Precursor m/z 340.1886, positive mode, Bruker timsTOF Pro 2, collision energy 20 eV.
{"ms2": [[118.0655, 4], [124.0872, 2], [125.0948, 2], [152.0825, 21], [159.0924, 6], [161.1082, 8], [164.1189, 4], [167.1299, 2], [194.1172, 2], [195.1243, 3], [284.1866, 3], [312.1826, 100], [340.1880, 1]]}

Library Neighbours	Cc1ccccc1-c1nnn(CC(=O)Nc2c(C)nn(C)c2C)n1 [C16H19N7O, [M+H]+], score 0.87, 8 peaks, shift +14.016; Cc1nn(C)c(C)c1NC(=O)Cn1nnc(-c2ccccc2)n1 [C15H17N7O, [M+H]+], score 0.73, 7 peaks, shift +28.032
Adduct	[M+H]+
Formula	C17H21N7O
Fragments	164.1189 C9H14N3+, 152.0825 C7H10N3O+
Name	2-[5-(4-methylphenyl)-2H-1,2,3,4-tetrazol-2-yl]-N-(1,3,5-trimethyl-1H-pyrazol-4-yl)propanamide
Smiles	Cc1ccc(-c2nnn(C(C)C(=O)Nc3c(C)nn(C)c3C)n2)cc1
